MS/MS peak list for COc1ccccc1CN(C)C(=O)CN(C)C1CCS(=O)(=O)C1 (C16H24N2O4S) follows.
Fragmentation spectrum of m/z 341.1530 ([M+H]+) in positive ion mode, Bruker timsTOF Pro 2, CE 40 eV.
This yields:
162.0592 100 C6H12NO2S+
91.0550 43 C7H7+
121.0657 38 C8H9O+
93.0706 7 C7H9+
